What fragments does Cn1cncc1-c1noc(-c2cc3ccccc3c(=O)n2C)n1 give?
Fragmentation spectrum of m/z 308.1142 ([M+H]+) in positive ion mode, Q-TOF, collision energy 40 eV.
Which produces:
124.051:999
108.056:855
158.061:368 = C10H8NO+
308.115:249 = C16H14N5O2+
265.105:230
131.050:144
197.072:121
89.039:104
224.082:101
94.040:91
251.093:69
250.086:65
